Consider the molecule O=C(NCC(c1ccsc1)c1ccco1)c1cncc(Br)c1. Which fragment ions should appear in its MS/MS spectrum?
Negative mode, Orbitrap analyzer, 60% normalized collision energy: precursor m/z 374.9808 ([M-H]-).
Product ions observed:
m/z,intensidade,atribuição
41.998,18,CNO-
78.918,100,Br-
106.996,4,C6H3S-
133.011,8,C8H5S-
135.027,53,C8H7S-
163.021,11,C9H7OS-
